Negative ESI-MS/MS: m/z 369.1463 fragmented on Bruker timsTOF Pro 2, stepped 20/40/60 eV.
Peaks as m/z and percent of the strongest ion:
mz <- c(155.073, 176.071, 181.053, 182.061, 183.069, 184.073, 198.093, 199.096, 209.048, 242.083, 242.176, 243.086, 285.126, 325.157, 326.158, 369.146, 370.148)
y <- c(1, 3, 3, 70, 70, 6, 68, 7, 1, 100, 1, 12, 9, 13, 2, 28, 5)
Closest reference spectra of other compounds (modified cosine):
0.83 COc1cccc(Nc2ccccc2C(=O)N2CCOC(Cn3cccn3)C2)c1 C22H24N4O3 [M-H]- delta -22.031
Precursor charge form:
[M-H]-
Neutral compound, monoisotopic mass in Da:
370.1529
Elemental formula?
C20H22N2O5
Determine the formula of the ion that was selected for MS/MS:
C20H21N2O5-
Annotated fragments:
325.157 C19H21N2O3-, 198.093 C13H12NO-, 182.061 C12H8NO-
Compound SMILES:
COc1cccc(Nc2ccccc2C(=O)N2CCOC(CC(=O)O)C2)c1
